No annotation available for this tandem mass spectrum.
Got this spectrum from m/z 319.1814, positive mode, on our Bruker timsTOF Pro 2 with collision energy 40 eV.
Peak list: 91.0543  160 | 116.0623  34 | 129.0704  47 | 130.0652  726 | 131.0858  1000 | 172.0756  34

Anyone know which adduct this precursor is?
[M+H]+
Which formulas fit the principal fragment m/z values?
131.0858 C10H11+; 130.0652 C9H8N+; 129.0704 C10H9+; 116.0623 C9H8+; 91.0543 C7H7+
Formula:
C21H22N2O
Total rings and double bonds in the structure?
12
Can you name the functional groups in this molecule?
amide, benzene ring, indole
SMILES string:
O=C(CCc1c[nH]c2ccccc12)NC1CCCc2ccccc21
